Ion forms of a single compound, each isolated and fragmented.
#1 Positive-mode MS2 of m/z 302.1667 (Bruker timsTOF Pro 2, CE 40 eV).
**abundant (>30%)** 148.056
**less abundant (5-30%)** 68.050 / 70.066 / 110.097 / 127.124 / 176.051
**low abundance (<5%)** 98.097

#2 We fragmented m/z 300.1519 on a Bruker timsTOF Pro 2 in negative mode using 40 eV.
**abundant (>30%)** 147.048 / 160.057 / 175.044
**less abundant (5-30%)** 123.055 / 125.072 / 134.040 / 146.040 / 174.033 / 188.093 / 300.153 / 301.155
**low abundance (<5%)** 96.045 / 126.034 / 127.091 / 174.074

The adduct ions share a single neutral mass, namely 301.1594 from 302.1667 as [M+H]+; 301.1592 from 300.1519 as [M-H]-.
Question: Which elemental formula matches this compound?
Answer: C17H20FN3O
Question: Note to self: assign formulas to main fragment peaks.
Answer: from the [M+H]+ precursor, 176.051 C10H7FNO+; 148.056 C9H7FN+; 127.124 C7H15N2+; 110.097 C7H12N+; 68.050 C4H6N+
Question: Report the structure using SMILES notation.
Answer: O=C(Cc1c[nH]c2cc(F)ccc12)N(C1CC1)C1CCNC1
